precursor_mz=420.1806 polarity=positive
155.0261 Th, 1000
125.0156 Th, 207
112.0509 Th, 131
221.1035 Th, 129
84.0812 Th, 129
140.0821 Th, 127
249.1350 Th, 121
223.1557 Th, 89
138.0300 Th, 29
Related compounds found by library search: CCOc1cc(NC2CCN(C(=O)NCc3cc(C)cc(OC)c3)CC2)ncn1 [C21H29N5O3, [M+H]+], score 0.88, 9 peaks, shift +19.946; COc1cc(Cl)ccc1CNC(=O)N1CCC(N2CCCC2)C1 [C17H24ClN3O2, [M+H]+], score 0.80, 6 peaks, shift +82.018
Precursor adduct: [M+H]+
Predicted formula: C20H26ClN5O3
Fragment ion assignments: 221.1035 C10H13N4O2+, 155.0261 C8H8ClO+, 125.0156 C7H6Cl+, 112.0509 C4H6N3O+, 84.0812 C5H10N+
Present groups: methoxy, urea, benzene ring, piperidine, pyrimidine, aryl chloride
What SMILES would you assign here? CCOc1cc(NC2CCN(C(=O)NCc3ccc(Cl)cc3OC)CC2)ncn1
Instrument: Bruker timsTOF Pro 2
CE: 40 eV
CCS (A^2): 189.9
